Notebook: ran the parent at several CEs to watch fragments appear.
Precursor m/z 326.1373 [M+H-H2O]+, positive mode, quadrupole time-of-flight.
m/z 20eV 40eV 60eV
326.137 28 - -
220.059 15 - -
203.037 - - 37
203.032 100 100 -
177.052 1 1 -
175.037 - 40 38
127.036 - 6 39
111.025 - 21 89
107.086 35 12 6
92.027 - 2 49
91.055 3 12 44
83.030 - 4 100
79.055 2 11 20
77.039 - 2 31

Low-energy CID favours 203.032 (C9H6F3O2+), whereas high-energy CID favours 83.030 (C2H5F2O+).
- Annotated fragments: 220.059 C9H9F3NO2+; 203.032 C9H6F3O2+; 175.037 C8H6F3O+; 83.030 C2H5F2O+
- Elemental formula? C17H20F3NO3
- Translate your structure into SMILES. O=C(NCC1(C2(O)CCC2)CC1)c1cccc(OCC(F)(F)F)c1
